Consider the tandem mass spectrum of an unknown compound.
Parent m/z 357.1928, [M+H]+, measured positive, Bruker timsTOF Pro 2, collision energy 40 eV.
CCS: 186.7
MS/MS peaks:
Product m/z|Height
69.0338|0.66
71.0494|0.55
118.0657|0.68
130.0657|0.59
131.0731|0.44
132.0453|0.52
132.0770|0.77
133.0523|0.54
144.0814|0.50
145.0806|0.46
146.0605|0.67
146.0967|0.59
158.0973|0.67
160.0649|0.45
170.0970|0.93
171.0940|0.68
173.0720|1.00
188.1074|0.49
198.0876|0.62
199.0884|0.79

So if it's [M+H]+, the molecule itself is 357.1928 - 1.0073 = 356.1855 Da.
50 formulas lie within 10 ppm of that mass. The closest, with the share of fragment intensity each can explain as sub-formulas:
C12H24N10OS 0.0 ppm, 94%
C19H24N4O3 +1.9 ppm, 96%
C13H25N8O2P +4.8 ppm, 90%
C17H21FN8 -5.0 ppm, 82%
C12H21FN10O2 +6.2 ppm, 96%
Parsimony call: C19H24N4O3 (+1.9 ppm, RDBE 10) beats C12H21FN10O2, which covers the fragments equally but needs more heteroatom kinds.
Formulas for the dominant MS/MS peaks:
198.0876 C8H12N3O3+, loss of C11H13N
158.0973 C11H12N+, loss of C8H13N3O3
146.0967 C10H12N+, loss of C9H13N3O3
133.0523 C6H5N4+, loss of C13H20O3
130.0657 C9H8N+, loss of C10H17N3O3
71.0494 C4H7O+, loss of C15H18N4O2
69.0338 C4H5O+, loss of C15H20N4O2
Fragment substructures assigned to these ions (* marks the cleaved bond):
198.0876 *COC1COCC1n1cc(C(*)=O)nn1
146.0967 *N1c2ccccc2CC1(C)C
69.0338 *C1COCC1*
Final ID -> CCOC1COCC1n1cc(C(=O)N2c3ccccc3CC2(C)C)nn1 | C19H24N4O3
Note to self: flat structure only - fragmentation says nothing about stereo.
